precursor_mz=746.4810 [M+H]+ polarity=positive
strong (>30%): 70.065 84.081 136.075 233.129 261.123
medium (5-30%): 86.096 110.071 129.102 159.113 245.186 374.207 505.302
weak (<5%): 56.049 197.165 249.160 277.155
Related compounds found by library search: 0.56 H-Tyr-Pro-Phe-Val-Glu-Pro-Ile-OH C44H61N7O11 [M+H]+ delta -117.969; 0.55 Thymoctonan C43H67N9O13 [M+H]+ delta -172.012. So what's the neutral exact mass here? 745.4738. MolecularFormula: C38H63N7O8. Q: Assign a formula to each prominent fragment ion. 374.207 C20H28N3O4+, 261.123 C14H17N2O3+, 245.186 C12H25N2O3+, 233.129 C13H17N2O2+, 136.075 C8H10NO+, 86.096 C5H12N+, 84.081 C5H10N+, 70.065 C4H8N+. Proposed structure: CCC(C)C(NC(=O)C(Cc1ccc(O)cc1)NC(=O)C1CCCN1C(=O)C(NC(=O)C(N)CCCCN)C(C)CC)C(=O)NC(CC(C)C)C(=O)O. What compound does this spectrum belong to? Neuromedin N. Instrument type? Orbitrap ID-X. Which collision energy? stepped or merged NCE 20/30/60.
